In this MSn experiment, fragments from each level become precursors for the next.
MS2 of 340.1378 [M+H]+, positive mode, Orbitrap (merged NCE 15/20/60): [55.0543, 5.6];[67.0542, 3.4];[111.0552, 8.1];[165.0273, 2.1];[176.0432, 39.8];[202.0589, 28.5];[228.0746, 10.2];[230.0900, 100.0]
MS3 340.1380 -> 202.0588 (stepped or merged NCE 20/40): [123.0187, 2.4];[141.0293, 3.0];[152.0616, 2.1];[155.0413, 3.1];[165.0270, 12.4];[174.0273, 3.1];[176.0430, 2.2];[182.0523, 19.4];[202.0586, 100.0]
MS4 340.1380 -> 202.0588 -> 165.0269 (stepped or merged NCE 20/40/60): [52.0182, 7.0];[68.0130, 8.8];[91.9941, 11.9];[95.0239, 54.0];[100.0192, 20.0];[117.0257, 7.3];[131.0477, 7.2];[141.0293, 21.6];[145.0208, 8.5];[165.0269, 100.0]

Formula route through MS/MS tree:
C15H17F3N5O+ -(C7H10N2O)-> C8H7F3N3+ -(FH4N)-> C8H3F2N2+
{"formula": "C15H16F3N5O", "smiles": "Cc1cnc(OC2CCN(c3nccc(C(F)(F)F)n3)CC2)nc1"}
